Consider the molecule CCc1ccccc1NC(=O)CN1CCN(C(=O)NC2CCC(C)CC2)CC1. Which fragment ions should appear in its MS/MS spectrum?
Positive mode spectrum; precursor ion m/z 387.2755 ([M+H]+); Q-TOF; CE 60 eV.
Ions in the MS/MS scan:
70.066 25 C4H8N+
84.068 10 C4H8N2+
99.092 100 C5H11N2+
125.071 5 C6H9N2O+
Collision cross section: 209.6
